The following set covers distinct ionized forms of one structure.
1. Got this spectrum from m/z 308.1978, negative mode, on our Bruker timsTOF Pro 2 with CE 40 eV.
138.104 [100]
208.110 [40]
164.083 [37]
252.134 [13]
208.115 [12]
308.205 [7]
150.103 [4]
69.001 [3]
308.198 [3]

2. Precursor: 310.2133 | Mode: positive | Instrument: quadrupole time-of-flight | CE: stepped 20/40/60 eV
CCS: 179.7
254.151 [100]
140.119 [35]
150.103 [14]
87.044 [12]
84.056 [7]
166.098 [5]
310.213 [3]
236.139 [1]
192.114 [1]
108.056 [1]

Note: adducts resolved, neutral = 309.2051 from 308.1978 as [M-H]-, 309.2060 from 310.2133 as [M+H]+.
FORMULA	C16H27N3O3
FRAGMENTS	from the [M+H]+ precursor, 254.151 C12H20N3O3+, 166.098 C8H12N3O+, 150.103 C8H12N3+, 140.119 C7H14N3+, 87.044 C4H7O2+
SMILES	CC(C)(C)n1nc(C(C)(C)C)cc1NC(=O)C1COCCO1
